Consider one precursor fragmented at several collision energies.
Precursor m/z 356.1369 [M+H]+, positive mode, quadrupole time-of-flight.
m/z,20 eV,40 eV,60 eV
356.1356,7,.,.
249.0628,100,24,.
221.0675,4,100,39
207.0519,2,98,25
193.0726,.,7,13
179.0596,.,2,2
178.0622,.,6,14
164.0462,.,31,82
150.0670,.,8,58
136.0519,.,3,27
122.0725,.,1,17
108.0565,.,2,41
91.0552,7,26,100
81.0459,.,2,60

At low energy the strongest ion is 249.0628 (C10H9N4O4+), but at high energy 91.0552 (C7H7+) outgrows it.
fragments: 249.0628 C10H9N4O4+, 221.0675 C9H9N4O3+, 207.0519 C8H7N4O3+, 193.0726 C8H9N4O2+, 91.0552 C7H7+
formula: C17H17N5O4
smiles: Cn1c(=O)[nH]c(=O)c2nc(CCC(=O)NCc3ccccc3)c(O)nc21
